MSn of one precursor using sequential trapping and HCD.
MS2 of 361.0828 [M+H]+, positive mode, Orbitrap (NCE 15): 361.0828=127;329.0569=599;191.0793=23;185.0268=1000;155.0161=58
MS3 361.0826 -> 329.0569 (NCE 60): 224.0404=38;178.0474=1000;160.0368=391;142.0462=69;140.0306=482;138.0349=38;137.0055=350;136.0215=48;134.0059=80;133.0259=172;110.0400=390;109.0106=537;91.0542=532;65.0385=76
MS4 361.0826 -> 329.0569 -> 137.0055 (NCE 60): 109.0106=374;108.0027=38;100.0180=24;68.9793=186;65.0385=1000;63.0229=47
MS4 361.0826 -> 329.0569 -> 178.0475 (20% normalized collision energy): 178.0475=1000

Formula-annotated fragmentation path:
C15H16F3N2O3S+ -(CH4O)-> C14H12F3N2O2S+ -(C7H7F3N2O)-> C7H5OS+
1. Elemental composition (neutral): C15H15F3N2O3S
2. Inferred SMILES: COCc1ccccc1S(=O)(=O)NCc1cccc(C(F)(F)F)n1
